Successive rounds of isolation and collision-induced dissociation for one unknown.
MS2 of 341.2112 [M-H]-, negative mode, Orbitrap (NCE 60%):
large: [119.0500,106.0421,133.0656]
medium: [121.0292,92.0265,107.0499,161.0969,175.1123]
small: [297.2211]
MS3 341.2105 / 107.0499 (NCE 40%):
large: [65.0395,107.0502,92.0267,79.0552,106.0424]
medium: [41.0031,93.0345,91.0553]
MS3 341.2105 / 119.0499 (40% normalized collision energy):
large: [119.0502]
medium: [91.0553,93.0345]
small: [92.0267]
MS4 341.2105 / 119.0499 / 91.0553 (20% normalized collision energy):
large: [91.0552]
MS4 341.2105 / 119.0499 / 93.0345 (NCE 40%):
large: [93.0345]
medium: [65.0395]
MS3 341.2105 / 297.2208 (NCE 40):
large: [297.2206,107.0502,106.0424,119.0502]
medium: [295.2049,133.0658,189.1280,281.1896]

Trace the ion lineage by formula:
C22H29O3-, minus C15H22O2 gives C7H7O-
C22H29O3-, minus C14H22O2 gives C8H7O-, minus CO gives C7H7-
C22H29O3-, minus C14H22O2 gives C8H7O-, minus C2H2 gives C6H5O-
C22H29O3-, minus CO2 gives C21H29O-
Formula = C22H30O3
Class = Benzoic acids and derivatives
Np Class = Polyketides / Aromatic polyketides / Catechols with side chains
Smiles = C=CCC=CCC=CCCCCCCCc1cccc(O)c1C(=O)O
Name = 2-Hydroxy-6-pentadeca-8,11,14-trienylbenzoic acid
Main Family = Anacardiaceae
